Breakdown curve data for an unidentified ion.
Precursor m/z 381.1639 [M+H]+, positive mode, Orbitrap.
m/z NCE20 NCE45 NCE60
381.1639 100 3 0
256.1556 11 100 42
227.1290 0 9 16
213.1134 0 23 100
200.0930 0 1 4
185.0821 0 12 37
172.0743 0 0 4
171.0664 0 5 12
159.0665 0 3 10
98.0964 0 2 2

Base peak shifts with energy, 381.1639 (C17H20F3N6O+) first, then 213.1134 (C12H13N4+) at the top of the ramp.
FORMULA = C17H19F3N6O
SMILES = CCC1CN(C(=O)NCC(F)(F)F)CC1c1cnc2cnc3[nH]ccc3n12
NAME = Upadacitinib
